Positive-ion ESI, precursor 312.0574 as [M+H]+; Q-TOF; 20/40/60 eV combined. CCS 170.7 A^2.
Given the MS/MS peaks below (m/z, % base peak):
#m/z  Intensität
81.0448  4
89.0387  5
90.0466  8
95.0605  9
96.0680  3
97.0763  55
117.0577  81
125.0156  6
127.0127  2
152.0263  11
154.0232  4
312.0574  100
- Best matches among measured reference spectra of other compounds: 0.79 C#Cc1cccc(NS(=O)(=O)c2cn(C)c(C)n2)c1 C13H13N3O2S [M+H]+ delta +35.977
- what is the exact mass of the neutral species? 311.0495
- Empirical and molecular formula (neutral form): C13H14ClN3O2S
- Fragmentation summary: 152.0263 C8H7ClN+, 125.0156 C7H6Cl+, 117.0577 C8H7N+, 97.0763 C5H9N2+, 95.0605 C5H7N2+, 90.0466 C7H6+, 89.0387 C7H5+, 81.0448 C4H5N2+
- Sum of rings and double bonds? 8
- Which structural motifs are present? sulfonamide; benzene ring; pyrazole; aryl chloride
- Canonical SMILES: Cc1cnn(C)c1S(=O)(=O)N1Cc2ccc(Cl)cc2C1
- Name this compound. 5-chloro-2-[(1,4-dimethyl-1H-pyrazol-5-yl)sulfonyl]-2,3-dihydro-1H-isoindole
